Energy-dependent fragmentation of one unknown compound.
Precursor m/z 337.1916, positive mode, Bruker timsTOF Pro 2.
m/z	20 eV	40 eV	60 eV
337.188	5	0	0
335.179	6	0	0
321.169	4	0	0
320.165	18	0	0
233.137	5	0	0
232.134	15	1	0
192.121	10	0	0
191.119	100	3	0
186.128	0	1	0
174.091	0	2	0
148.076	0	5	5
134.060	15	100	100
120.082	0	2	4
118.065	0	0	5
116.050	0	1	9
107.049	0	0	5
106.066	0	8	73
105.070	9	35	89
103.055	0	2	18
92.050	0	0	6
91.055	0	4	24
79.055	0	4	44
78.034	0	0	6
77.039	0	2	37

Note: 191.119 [C11H15N2O+] is the top peak at low CE, replaced by 134.060 [C8H8NO+] once the energy is high.
{"adduct": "[M+H]+", "fragments": "320.165 C21H22NO2+, 191.119 C11H15N2O+, 134.060 C8H8NO+, 106.066 C7H8N+, 105.070 C8H9+, 103.055 C8H7+, 91.055 C7H7+, 79.055 C6H7+", "formula": "C21H24N2O2", "smiles": "CC(CC(=O)N(Cc1cccc(C(N)=O)c1)C1CC1)c1ccccc1", "name": "3-[(N-cyclopropyl-3-phenylbutanamido)methyl]benzamide"}
